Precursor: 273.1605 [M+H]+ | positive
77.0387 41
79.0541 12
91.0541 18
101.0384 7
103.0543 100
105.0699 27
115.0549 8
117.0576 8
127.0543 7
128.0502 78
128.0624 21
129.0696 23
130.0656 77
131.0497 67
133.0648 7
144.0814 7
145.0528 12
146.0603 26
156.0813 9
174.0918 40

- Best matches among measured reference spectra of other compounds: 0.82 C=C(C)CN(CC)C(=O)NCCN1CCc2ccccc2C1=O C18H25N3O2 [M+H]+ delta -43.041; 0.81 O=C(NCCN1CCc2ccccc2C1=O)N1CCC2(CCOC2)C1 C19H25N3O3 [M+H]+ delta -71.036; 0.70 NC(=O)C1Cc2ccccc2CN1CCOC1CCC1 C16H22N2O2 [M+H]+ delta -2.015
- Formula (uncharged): C16H20N2O2
- Elemental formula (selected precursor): C16H21N2O2+
- Assigned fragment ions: 131.0497 C9H7O+; 130.0656 C9H8N+; 128.0502 C9H6N+; 103.0543 C8H7+; 77.0387 C6H5+
- List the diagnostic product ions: 91.0541 = benzyl/tropylium; 77.0387 = phenyl
- Unsaturation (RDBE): 8
- Annotated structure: O=C(CC1CC1)NCCN1CCc2ccccc2C1=O
- MS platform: Bruker timsTOF Pro 2
- Collision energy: 60 eV
- Collision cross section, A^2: 164.6
